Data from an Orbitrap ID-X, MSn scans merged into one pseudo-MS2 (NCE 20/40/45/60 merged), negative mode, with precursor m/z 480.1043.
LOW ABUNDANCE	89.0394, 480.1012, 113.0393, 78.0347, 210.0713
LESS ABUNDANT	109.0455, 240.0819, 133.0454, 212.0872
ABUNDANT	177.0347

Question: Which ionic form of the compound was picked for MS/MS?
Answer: [M-H]-
Question: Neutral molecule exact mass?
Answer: 481.1108
Question: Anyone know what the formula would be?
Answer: C24H20FN3O5S
Question: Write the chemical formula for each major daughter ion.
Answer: 133.0454 C9H6F-, 109.0455 C7H6F-, 89.0394 C7H5-
Question: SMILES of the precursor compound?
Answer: CCOC(=O)c1sc(N2C(=O)C(=O)C(=C(O)c3ccc(C)c(F)c3)C2c2cccnc2)nc1C
